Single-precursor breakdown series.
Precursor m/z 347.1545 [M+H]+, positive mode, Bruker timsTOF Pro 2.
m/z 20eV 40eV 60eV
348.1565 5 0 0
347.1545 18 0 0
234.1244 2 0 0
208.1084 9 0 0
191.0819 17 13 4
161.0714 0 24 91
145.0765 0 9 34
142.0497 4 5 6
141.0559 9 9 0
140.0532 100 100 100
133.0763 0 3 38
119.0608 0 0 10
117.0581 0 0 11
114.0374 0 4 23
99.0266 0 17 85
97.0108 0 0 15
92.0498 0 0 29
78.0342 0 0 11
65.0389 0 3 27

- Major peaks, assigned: 191.0819 C10H11N2O2+, 161.0714 C9H9N2O+, 145.0765 C9H9N2+, 140.0532 C7H10NS+, 133.0763 C8H9N2+, 117.0581 C8H7N+, 114.0374 C5H8NS+, 97.0108 C5H5S+
- Molecular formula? C17H22N4O2S
- Which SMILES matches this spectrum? Cc1nc(C)c(C(C)NC(=O)c2cccnc2N2CCOCC2)s1
